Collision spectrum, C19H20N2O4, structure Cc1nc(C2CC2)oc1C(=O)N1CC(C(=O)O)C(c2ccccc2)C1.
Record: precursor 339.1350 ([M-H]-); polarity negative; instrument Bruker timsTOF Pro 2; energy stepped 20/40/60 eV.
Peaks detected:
<msms>
<peak mz="81.034" intensity="0.020"/>
<peak mz="115.055" intensity="0.040"/>
<peak mz="117.071" intensity="0.755"/>
<peak mz="122.061" intensity="0.204"/>
<peak mz="165.067" intensity="0.377"/>
<peak mz="295.146" intensity="0.240"/>
<peak mz="339.135" intensity="1.000"/>
</msms>
CCS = 191.7
